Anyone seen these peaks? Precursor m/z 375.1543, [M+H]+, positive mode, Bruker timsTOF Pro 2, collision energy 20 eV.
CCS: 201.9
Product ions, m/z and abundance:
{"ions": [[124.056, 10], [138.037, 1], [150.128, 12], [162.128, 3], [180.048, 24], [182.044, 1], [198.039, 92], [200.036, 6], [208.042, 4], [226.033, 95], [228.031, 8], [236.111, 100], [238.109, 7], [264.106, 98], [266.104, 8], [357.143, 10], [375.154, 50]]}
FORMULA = C20H23FN2O2S
SMILES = CC(C)(C)c1ccc(NC(=O)CSCC(=O)Nc2ccc(F)cc2)cc1
